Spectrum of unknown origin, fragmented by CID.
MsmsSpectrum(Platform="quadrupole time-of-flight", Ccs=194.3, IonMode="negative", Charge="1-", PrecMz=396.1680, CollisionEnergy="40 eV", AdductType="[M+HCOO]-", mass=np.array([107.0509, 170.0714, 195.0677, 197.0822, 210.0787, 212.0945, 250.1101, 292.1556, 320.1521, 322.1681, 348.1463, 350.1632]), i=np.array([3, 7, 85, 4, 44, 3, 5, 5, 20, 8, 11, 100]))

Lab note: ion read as [M+HCOO]-, so M = 396.1680 - 44.9982 = 351.1698 Da.
40 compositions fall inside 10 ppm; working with C19H21N5O2 (+0.8 ppm; RDBE 12).
With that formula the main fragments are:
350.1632 C19H20N5O2-, loss of formic acid from the adduct (CH2O2)
322.1681 C18H20N5O-, loss of C2H2O3
320.1521 C18H18N5O-, loss of C2H4O3
210.0787 C11H8N5-, loss of C9H14O4
195.0677 C11H7N4-, loss of C9H15NO4
Rough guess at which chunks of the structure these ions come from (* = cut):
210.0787 *Nc1ccc2nnc(-c3ccccc3)n2n1
195.0677 *c1ccc2nnc(-c3ccccc3)n2n1
The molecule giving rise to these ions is c1cc(NCC2CC3CC2C(O)C3O)nn2c(-c3ccccc3)nnc12 (C19H21N5O2).
